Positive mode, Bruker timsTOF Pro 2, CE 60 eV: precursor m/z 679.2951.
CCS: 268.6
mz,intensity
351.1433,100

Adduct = [2M+Na]+
Formula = C17H20N4O3
Fragments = 351.1433 C17H20N4NaO3+
